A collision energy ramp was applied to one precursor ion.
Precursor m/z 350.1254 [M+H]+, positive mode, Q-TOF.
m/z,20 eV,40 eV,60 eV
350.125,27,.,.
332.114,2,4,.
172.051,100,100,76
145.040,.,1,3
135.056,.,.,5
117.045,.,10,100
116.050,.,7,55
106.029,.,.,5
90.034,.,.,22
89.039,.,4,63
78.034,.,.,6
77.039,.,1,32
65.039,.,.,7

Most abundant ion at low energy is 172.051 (C9H6N3O+); at high energy it is 117.045 (C7H5N2+).
Fragments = 172.051 C9H6N3O+, 117.045 C7H5N2+, 116.050 C8H6N+, 90.034 C6H4N+, 89.039 C7H5+, 77.039 C6H5+
Formula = C18H15N5O3
Smiles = n1cc(C(=O)Nc2ccc3c(c2)NC(=O)C(C)O3)nn1-c1ccccc1
Name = N-(2-methyl-3-oxo-3,4-dihydro-2H-1,4-benzoxazin-6-yl)-2-phenyl-2H-1,2,3-triazole-4-carboxamide
